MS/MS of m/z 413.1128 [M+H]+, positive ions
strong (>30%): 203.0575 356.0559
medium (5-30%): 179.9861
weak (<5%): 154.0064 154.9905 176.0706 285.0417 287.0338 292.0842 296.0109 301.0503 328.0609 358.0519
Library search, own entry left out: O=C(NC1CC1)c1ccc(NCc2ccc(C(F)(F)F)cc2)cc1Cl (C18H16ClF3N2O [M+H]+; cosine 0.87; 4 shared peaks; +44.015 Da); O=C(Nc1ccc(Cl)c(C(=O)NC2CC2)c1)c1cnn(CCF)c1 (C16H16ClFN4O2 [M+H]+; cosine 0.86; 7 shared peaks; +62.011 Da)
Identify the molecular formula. C19H17ClN6O3
Write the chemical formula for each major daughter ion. 356.0559 C16H11ClN5O3+, 179.9861 C8H3ClNO2+, 154.0064 C7H5ClNO+
What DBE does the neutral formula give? 14
Proposed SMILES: Cc1c(C(=O)Nc2ccc(Cl)c(C(=O)NC3CC3)c2)cnn1-c1ccc(=O)[nH]n1
Which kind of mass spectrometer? Bruker timsTOF Pro 2
Which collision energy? 40 eV
Collision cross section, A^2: 207.5
